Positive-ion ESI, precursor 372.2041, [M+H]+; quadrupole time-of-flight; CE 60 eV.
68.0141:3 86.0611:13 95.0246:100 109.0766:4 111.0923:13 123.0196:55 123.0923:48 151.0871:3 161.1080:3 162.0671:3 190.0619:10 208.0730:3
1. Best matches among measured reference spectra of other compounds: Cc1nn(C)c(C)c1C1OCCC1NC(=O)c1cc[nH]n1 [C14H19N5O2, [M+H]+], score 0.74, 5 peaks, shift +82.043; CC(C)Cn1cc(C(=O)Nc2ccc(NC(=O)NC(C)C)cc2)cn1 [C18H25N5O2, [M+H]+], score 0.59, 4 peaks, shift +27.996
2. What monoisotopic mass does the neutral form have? 371.1957
3. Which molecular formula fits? C19H25N5O3
4. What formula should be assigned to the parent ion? C19H26N5O3+
5. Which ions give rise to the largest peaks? 123.0923 C7H11N2+, 123.0196 C5H3N2O2+, 111.0923 C6H11N2+, 95.0246 C4H3N2O+, 86.0611 C4H8NO+
6. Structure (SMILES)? Cc1nn(C)c(C)c1C1OCCC1NC(=O)c1cnc(OCC2CC2)cn1
